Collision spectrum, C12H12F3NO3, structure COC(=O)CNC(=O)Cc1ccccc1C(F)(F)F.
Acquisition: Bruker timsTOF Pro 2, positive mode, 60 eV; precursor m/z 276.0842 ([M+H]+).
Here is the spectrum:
abundant (>30%):
109.0459,159.0425 [C8H6F3+]
less abundant (5-30%):
83.0303,99.0236,119.0303,128.0502,139.0360,148.0566
low abundance (<5%):
89.0393,146.0414
